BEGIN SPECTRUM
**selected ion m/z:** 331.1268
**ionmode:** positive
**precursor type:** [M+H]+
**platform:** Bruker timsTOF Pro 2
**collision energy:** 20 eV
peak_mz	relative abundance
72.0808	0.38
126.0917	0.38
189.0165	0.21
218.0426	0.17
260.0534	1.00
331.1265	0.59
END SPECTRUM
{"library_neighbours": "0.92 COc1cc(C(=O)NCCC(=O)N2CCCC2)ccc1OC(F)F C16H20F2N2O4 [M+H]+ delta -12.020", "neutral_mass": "330.1191", "formula": "C15H17F3N2O3", "precursor_ion": "C15H18F3N2O3+", "smiles": "O=C(NCCC(=O)N1CCCC1)c1ccc(F)cc1OC(F)F"}
